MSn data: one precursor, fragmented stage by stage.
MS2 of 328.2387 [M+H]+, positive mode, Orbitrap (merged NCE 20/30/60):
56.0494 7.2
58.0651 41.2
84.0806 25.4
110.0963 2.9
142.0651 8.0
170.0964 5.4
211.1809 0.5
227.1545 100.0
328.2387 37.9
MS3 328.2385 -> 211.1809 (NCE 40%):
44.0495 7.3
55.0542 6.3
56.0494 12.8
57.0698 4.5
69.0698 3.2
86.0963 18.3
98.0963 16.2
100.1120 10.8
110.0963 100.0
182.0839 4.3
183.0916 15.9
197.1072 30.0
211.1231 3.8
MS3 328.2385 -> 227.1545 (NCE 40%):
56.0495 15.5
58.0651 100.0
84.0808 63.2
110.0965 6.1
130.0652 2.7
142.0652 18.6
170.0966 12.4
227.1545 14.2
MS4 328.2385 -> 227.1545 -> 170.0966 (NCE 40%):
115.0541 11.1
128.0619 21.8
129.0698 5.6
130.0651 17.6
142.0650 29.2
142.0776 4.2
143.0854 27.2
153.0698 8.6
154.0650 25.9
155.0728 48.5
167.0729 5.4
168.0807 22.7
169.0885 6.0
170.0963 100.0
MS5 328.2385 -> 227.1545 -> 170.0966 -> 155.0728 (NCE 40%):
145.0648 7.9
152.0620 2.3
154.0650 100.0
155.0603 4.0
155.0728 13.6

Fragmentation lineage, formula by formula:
C20H30N3O+ -(C8H7N)-> C12H23N2O+
C20H30N3O+ -(C5H11NO)-> C15H19N2+ -(C3H7N)-> C12H12N+ -(CH3)-> C11H9N+
Formula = C20H29N3O
Smiles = CCC(C)NC(=O)C(C)N1CCC(c2c[nH]c3ccccc23)CC1
